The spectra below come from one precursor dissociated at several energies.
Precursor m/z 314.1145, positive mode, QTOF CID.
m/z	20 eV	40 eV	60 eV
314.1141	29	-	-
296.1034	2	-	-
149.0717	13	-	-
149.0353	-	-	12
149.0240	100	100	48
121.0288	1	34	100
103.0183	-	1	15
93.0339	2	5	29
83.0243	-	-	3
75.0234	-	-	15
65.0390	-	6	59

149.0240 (C8H5O3+) rules the low-energy spectrum, and 121.0288 (C7H5O2+) rules the high-energy one.
Q: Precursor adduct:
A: [M+H]+
Q: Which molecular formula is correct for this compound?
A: C16H15N3O4
Q: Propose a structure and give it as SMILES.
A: Cc1noc(C23CC(CN2C(=O)c2ccc(C(=O)O)cc2)C3)n1
Q: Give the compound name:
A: 4-[1-(3-methyl-1,2,4-oxadiazol-5-yl)-2-azabicyclo[2.1.1]hexane-2-carbonyl]benzoic acid
